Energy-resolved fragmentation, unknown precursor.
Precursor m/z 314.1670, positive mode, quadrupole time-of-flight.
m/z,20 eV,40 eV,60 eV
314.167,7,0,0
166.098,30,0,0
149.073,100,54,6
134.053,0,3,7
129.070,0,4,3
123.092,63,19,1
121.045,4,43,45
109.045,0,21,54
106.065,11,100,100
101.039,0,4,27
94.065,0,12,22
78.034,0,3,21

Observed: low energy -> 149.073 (C8H9N2O+) base peak; high energy -> 106.065 (C7H8N+) base peak.
1. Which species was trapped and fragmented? [M+H]+
2. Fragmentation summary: 166.098 C8H12N3O+; 149.073 C8H9N2O+; 123.092 C7H11N2+; 121.045 C8H6F+; 109.045 C7H6F+; 106.065 C7H8N+; 101.039 C8H5+; 94.065 C6H8N+
3. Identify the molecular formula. C18H20FN3O
4. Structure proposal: O=C(NCCc1ccccn1)NC1(c2ccc(F)cc2)CCC1
